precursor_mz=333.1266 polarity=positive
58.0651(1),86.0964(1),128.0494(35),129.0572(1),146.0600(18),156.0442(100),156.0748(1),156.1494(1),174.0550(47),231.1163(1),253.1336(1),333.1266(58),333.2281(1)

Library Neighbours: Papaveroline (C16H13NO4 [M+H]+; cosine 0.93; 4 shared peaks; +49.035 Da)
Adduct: [M+H]+
Formula: C17H20N2O3S
Precursor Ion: C17H21N2O3S+
Fragments: 156.0442 C10H6NO+, 128.0494 C9H6N+
Smiles: CS(=O)(=O)C1CCCN(C(=O)c2cccc3cccnc23)CC1
Instrument: Orbitrap ID-X
Collision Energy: stepped or merged NCE 20/45/60
